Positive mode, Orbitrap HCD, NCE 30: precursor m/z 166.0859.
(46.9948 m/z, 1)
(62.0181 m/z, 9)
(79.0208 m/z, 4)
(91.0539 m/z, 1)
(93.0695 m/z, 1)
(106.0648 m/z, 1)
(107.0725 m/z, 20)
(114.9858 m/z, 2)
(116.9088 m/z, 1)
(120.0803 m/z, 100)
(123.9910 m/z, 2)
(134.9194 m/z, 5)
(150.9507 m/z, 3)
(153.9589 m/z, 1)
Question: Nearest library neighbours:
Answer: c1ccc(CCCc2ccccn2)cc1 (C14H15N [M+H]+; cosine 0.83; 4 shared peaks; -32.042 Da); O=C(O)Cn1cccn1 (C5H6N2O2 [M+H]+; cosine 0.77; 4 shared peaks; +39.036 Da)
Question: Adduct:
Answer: [M+H]+
Question: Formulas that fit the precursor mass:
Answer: C9H11NO2 (-2.2 ppm), C4H12ClN5 (+3.0 ppm)
Question: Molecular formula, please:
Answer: C9H11NO2
Question: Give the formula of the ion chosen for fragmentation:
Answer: C9H12NO2+
Question: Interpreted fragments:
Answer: 120.0803 C8H10N+; 107.0725 C7H9N+
Question: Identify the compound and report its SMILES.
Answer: Cc1ccc(NCC(=O)O)cc1
Question: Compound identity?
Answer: p-Tolylamino-acetic acid
